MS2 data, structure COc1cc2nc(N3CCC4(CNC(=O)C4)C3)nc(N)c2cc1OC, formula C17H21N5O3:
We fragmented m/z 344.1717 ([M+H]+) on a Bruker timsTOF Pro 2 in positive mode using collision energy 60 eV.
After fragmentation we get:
strong (>30%): 217.073 [C10H9N4O2+] 271.125 328.141 [C16H18N5O3+]
medium (5-30%): 160.076 175.051 [C9H7N2O2+] 177.071 188.048 189.077 [C9H9N4O+] 204.078 [C10H10N3O2+] 205.074 [C9H9N4O2+] 233.104 [C11H13N4O2+] 243.087 [C12H11N4O2+] 255.089 [C13H11N4O2+] 257.104 [C13H13N4O2+] 269.104 [C14H13N4O2+] 283.143 299.115 [C15H15N4O3+] 299.139 300.146 [C15H18N5O2+]
weak (<5%): 231.089 [C11H11N4O2+]
CCS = 189.9
